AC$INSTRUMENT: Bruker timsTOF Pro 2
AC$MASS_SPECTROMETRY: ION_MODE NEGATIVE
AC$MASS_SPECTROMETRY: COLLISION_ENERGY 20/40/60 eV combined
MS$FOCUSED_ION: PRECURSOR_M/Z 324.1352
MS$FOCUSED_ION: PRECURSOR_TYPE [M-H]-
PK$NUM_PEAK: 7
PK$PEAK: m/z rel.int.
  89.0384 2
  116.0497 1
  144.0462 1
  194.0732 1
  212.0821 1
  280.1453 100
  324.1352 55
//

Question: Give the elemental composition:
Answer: C18H19N3O3
Question: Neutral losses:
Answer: CO2 (carbon dioxide) to 280.1453
Question: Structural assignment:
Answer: C1(n2nccc2C(=O)N2Cc3ccc(C(=O)O)cc3C2)CCCC1
